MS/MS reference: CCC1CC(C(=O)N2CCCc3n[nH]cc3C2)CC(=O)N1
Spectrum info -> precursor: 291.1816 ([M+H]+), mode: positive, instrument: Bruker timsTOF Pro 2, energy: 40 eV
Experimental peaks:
mz <- c(154.0880, 138.1035, 126.0923, 121.0769, 110.0605, 109.0769, 95.0609, 94.0656)
h <- c(13, 14, 17, 100, 13, 42, 13, 13)
ann <- c("C8H12NO2+", "C7H12N3+", "C7H12NO+", "C7H9N2+", "C6H8NO+", "C6H9N2+", "C5H7N2+", "C6H8N+")
